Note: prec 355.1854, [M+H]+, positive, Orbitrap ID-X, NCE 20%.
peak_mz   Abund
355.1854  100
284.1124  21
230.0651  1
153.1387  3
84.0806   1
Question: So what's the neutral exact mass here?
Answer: 354.1780
Question: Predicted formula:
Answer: C16H21F3N6
Question: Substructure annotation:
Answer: tertiary amine, piperidine, pyrrolidine, pyrimidine, trifluoromethyl
Question: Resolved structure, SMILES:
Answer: Cc1cc(N2CCCC(N3CCCC3)C2)n2nc(C(F)(F)F)nc2n1
